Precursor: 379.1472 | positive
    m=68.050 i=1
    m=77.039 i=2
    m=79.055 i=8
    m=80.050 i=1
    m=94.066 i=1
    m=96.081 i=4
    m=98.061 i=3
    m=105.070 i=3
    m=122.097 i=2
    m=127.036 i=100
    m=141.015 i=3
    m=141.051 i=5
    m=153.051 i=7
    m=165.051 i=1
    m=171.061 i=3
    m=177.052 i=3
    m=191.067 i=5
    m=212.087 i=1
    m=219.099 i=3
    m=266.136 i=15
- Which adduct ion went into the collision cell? [M+H]+
- Candidate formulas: C19H20F2N2O4 (+2.1 ppm), C20H27O3PS (-5.1 ppm), C12H29ClFN4O2PS (-5.9 ppm), C14H27ClN6S2 (-7.4 ppm), C12H25F3N4O2S2 (+7.5 ppm); 127 CHNOPSFCl formulas within 10 ppm
- Predicted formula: C19H20F2N2O4
- Loss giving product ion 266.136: C4H3NO3
- Please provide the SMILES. O=C(O)c1coc(CN2C3CCC2CC(O)(Cc2ccc(F)cc2F)C3)n1
- Which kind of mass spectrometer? Bruker timsTOF Pro 2
- Energy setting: 60 eV
- CCS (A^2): 185.8
